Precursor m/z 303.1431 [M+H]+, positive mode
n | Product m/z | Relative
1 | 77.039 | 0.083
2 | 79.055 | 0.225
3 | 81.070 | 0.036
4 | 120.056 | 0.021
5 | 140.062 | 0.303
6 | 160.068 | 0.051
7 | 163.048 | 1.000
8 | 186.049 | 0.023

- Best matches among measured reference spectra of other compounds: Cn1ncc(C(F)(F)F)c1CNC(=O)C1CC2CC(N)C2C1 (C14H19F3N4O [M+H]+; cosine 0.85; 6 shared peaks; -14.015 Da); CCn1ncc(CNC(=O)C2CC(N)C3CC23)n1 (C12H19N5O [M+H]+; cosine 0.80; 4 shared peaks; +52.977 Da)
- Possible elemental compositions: C8H23FN6OS2 (-0.2 ppm), C13H17F3N4O (+1.3 ppm), C11H14N10O (+2.0 ppm), C8H20F2N6O2S (+7.2 ppm); 33 CHNOPSFCl formulas within 10 ppm
- Based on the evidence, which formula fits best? C13H17F3N4O
- Loss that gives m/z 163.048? C7H12N2O
- Give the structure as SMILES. Cn1ncc(C(F)(F)F)c1CNC(=O)C1CC(N)C2CC12
- Instrument: Bruker timsTOF Pro 2
- Collision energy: 40 eV
- CCS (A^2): 168.4
